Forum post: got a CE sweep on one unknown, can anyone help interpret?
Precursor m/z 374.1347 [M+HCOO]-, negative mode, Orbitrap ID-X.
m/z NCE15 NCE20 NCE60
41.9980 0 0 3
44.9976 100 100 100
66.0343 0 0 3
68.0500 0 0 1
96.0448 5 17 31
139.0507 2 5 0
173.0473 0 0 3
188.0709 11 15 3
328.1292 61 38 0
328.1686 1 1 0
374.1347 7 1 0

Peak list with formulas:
328.1292 C17H18N3O4-, 188.0709 C11H10NO2-, 96.0448 C5H6NO-
Candidate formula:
C17H19N3O4
Annotation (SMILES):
COc1cccc(N2CC(NC(=O)NCc3ccco3)CC2=O)c1
